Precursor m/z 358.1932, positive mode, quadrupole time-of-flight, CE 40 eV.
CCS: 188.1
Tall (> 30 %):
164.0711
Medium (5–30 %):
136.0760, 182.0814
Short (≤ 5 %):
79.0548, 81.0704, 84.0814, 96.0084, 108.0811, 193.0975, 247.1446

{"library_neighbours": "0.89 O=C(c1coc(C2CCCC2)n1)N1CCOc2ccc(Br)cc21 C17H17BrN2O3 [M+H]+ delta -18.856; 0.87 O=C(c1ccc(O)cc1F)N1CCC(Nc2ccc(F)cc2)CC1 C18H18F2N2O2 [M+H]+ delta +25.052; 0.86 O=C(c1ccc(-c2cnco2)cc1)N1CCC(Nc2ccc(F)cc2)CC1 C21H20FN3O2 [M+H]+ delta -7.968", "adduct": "[M+H]+", "neutral_mass": "357.1853", "candidate_formulas": "C20H24FN3O2 (+1.9 ppm), C13H32N3O4PS (+2.3 ppm), C17H28ClF4N (+3.6 ppm), C14H26F3N3O4 (-4.5 ppm), C15H33ClNO4P (+6.6 ppm); 48 CHNOPSFCl formulas within 10 ppm", "formula": "C20H24FN3O2", "fragments": "193.0975 C10H13N2O2+; 164.0711 C9H10NO2+; 136.0760 C8H10NO+", "groups": "amide, aniline nitrogen, benzene ring, piperidine, aryl fluoride", "smiles": "O=C(c1coc(C2CCCC2)n1)N1CCC(Nc2ccc(F)cc2)CC1"}
